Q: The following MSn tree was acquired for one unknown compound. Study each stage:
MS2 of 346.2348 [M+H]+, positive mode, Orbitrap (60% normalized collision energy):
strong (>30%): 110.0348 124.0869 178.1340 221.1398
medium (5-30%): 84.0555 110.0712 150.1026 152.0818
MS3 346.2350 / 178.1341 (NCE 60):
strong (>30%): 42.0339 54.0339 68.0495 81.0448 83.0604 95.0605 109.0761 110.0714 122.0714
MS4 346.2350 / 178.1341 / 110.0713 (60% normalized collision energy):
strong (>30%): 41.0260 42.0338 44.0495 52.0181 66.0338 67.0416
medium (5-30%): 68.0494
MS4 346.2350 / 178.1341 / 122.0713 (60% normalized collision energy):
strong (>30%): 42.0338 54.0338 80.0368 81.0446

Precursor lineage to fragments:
C17H28N7O+, minus C7H12N4O gives C10H16N3+, minus C5H8 gives C5H8N3+
C17H28N7O+, minus C7H12N4O gives C10H16N3+, minus C4H8 gives C6H8N3+
formula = C17H27N7O
smiles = c1c(C)nn(C)c1N1CCCC(NC(=O)Nc2ccnn2CCC)C1
